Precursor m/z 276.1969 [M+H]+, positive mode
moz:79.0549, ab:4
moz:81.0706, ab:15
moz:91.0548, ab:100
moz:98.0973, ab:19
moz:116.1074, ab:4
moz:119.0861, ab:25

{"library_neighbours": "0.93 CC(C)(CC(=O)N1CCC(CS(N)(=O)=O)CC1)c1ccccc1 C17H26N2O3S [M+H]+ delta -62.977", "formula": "C17H25NO2", "precursor_ion": "C17H26NO2+", "diagnostic_ions": "91.0548 = benzyl/tropylium", "smiles": "CCC(CC(=O)NCC1CCCC1O)c1ccccc1", "instrument": "Bruker timsTOF Pro 2", "collision_energy": "40 eV"}
